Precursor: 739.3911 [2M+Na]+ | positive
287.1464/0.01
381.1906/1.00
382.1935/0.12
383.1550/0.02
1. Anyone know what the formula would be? C19H26N4O3
2. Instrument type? Bruker timsTOF Pro 2
3. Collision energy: 60 eV
4. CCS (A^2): 280.8
